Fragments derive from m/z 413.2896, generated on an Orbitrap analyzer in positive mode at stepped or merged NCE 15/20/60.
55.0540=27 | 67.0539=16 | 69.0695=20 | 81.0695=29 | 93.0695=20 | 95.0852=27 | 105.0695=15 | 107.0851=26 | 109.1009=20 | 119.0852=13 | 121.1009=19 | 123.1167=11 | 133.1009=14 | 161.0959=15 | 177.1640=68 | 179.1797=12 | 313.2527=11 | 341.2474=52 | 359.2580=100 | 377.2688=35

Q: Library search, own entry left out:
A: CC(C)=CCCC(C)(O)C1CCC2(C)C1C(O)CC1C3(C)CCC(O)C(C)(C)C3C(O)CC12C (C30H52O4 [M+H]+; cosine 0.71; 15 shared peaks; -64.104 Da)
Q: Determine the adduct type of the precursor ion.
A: [M+H]+
Q: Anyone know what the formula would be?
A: C23H40O6
Q: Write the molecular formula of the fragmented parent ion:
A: C23H41O6+
Q: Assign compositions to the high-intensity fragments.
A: 359.2580 C23H35O3+; 341.2474 C23H33O2+; 177.1640 C13H21+
Q: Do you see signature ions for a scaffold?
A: 69.0695 = prenyl cation
Q: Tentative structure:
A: C(C)(CC(CO)CC(C)C=C(C)C=C(CC(C)C(=O)O)C(=O)O)CC(C)C(C)O
